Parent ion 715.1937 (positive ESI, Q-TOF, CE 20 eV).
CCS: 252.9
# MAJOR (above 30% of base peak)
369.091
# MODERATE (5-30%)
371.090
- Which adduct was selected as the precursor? [2M+Na]+
- What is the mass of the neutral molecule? 346.1021
- Molecular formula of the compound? C14H22N2O4S2
